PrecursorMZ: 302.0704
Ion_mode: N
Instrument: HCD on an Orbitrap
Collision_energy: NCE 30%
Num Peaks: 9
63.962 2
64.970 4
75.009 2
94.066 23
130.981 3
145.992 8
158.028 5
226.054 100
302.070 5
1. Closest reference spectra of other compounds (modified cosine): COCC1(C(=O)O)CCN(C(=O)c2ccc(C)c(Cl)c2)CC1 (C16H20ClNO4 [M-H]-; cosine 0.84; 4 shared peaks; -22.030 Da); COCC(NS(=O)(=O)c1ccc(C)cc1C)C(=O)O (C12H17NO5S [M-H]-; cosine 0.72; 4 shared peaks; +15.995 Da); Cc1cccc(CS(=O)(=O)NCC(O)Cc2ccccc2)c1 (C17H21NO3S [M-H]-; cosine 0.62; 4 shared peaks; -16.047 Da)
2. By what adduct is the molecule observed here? [M-H]-
3. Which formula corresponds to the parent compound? C12H17NO6S
4. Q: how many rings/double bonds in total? 5
5. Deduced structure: COCC1(C(=O)O)CCN(S(=O)(=O)c2ccoc2)CC1
